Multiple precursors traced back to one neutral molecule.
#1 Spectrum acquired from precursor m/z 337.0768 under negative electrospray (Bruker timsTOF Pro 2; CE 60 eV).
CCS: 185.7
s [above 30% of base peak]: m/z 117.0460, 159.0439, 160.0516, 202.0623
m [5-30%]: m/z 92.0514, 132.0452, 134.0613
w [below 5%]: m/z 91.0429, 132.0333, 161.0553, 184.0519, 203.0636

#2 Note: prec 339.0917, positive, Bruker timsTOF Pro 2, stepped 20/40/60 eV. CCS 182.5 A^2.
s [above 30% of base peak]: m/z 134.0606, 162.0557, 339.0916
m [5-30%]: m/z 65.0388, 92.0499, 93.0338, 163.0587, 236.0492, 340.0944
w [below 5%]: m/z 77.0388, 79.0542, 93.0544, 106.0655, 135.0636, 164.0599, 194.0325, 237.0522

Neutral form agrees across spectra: 338.0841 from 337.0768 as [M-H]-, 338.0844 from 339.0917 as [M+H]+.
formula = C17H14N4O2S
fragments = from the [M+H]+ precursor, 162.0557 C9H8NO2+, 134.0606 C8H8NO+, 106.0655 C7H8N+, 92.0499 C6H6N+
smiles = CC(=O)Nc1cccc(C(=O)Nc2nc(-c3ccccc3)ns2)c1
